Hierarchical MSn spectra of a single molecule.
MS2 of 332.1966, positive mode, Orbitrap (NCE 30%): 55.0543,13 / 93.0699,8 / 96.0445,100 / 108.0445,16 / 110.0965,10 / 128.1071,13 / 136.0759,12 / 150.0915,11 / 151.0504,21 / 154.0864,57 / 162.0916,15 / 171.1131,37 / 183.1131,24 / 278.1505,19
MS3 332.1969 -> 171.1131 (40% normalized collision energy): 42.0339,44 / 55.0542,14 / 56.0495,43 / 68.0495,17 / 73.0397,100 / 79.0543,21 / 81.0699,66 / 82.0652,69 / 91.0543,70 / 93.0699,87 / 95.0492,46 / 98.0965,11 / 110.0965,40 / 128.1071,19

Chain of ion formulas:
C18H26N3O3+ -(C10H11NO)-> C8H15N2O2+
In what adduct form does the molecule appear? [M+H]+
Which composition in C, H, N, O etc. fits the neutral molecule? C18H25N3O3
Proposed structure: O=C(NCc1ccc(OCC2CC2)nc1)N1CCC2(CCO2)CC1
